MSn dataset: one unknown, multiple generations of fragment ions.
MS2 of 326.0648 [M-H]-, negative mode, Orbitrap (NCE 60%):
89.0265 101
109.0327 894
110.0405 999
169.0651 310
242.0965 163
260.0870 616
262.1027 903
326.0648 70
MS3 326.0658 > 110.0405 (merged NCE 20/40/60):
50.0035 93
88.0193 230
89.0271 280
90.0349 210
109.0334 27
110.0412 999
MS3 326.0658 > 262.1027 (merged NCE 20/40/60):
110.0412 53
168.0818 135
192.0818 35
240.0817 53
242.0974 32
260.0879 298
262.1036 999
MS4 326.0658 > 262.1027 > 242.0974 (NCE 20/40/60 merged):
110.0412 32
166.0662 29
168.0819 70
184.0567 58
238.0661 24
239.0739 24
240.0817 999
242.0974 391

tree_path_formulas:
C18H13FNO2S- -(C12H8O2S)-> C6H5FN-
What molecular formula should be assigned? C18H14FNO2S
Structural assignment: O=S(=O)(Nc1cccc(F)c1)c1ccc(-c2ccccc2)cc1
Compound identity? N-(3-fluorophenyl)biphenyl-4-sulfonamide
